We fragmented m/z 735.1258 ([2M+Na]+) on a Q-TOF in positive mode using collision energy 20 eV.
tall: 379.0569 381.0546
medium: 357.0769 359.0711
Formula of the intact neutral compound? C17H13ClN4O3
